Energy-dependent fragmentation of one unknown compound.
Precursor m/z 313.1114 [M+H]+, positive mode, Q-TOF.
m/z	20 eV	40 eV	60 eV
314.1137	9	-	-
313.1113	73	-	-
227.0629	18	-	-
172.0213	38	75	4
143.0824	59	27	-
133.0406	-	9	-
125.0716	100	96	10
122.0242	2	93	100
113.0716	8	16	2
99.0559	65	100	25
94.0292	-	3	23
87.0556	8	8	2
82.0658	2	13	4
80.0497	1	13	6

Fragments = 227.0629 C10H9F2N2O2+, 172.0213 C7H4F2NO2+, 113.0716 C5H9N2O+, 99.0559 C4H7N2O+, 94.0292 C5H4NO+, 82.0658 C5H8N+, 80.0497 C5H6N+
Formula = C13H14F2N4O3
Smiles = O=C(c1ccc(OC(F)F)nc1)N1CC(N2CCNC2=O)C1
Name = 1-{1-[6-(difluoromethoxy)pyridine-3-carbonyl]azetidin-3-yl}imidazolidin-2-one
